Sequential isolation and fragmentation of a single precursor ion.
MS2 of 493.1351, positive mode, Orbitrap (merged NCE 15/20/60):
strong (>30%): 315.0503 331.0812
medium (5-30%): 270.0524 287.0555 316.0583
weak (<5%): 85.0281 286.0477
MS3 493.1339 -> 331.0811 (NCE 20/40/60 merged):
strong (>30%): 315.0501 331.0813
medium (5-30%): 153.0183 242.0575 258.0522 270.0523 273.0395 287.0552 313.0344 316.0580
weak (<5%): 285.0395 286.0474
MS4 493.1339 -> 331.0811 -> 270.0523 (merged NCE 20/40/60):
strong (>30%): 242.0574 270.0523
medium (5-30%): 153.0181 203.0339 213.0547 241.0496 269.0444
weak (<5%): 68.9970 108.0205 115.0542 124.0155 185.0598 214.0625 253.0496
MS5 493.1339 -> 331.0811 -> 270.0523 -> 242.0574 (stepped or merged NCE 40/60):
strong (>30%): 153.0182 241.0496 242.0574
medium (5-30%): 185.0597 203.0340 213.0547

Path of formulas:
C23H25O12+ -(C6H10O5)-> C17H15O7+ -(C2H5O2)-> C15H10O5+ -(CO)-> C14H10O4+
Adduct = [M+H]+
Formula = C23H24O12
Class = Flavonoid glycosides
Np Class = Shikimates and Phenylpropanoids / Flavonoids / Flavones
Name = Tricin 5-glucoside
Smiles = COc1cc(-c2cc(=O)c3c(OC4OC(CO)C(O)C(O)C4O)cc(O)cc3o2)cc(OC)c1O
Main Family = Poaceae
